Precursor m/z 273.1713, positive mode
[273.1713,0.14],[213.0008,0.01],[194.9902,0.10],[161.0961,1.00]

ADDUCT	[M+H]+
FORMULA	C15H20N4O
PRECURSOR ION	C15H21N4O+
SMILES	CN(Cc1ncn[nH]1)C(=O)c1ccccc1C(C)(C)C
INSTRUMENT	Orbitrap ID-X
COLLISION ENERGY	15% (normalized)
